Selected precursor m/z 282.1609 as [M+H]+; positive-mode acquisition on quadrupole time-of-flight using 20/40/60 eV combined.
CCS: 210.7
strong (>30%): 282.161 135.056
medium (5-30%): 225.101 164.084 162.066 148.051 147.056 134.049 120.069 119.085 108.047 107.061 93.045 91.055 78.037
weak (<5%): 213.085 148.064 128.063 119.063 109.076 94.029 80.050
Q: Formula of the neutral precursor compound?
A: C17H19N3O
Q: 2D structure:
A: n1oc2ncc(CNC(C)(C)c3ccccc3)cc2c1C
